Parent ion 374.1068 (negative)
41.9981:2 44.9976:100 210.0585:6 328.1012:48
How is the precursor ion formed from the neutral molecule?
[M+HCOO]-
Give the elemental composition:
C18H19NO3S
Composition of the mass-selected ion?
C19H20NO5S-
Major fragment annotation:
328.1012 C18H18NO3S-; 210.0585 C10H12NO2S-
What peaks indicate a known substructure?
41.9981 = cyanate
Which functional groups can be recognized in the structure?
amide, alcohol, benzene ring, furan, thiophene
Enter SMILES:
O=C(NCCC(CCO)c1cccs1)c1cc2ccccc2o1
Instrument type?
Orbitrap ID-X
Energy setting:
20% (normalized)
